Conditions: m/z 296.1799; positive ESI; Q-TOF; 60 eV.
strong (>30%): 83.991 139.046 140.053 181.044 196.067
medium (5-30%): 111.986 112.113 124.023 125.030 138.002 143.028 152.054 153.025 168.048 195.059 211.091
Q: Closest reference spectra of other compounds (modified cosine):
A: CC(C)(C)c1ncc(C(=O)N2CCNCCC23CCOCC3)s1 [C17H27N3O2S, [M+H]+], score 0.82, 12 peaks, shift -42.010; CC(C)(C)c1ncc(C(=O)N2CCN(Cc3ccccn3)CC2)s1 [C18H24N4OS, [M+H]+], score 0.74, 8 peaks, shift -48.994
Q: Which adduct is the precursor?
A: [M+H]+
Q: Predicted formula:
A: C15H25N3OS
Q: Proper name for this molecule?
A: 2-tert-butyl-N-[2-(piperidin-1-yl)ethyl]-1,3-thiazole-5-carboxamide
Q: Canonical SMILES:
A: CC(C)(C)c1ncc(C(=O)NCCN2CCCCC2)s1
